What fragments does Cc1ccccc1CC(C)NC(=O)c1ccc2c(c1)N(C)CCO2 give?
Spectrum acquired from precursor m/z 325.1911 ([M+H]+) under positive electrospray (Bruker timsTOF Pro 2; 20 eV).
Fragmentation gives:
**INTENSE, >30%** 325.1915 [C20H25N2O2+], 150.0919 [C9H12NO+], 176.0713 [C10H10NO2+]
**MODERATE, 5-30%** 133.1019 [C10H13+], 105.0706 [C8H9+]
**FAINT, <5%** 193.0979 [C10H13N2O2+]
